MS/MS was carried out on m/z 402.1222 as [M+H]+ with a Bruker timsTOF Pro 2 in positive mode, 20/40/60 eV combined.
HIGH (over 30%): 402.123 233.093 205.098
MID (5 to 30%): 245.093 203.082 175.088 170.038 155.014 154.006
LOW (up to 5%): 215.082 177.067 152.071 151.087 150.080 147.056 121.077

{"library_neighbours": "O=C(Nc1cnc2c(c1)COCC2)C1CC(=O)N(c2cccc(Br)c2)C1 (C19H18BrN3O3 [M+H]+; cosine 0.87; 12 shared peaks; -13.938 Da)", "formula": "C20H20ClN3O4", "fragments": "245.093 C13H13N2O3+; 215.082 C12H11N2O2+; 205.098 C11H13N2O2+; 203.082 C11H11N2O2+; 170.038 C8H9ClNO+; 154.006 C7H5ClNO+; 151.087 C8H11N2O+", "groups": "amide; lactam; methoxy; benzene ring; pyridine; aryl chloride", "smiles": "COc1ccc(Cl)cc1N1CC(C(=O)Nc2cnc3c(c2)COCC3)CC1=O"}
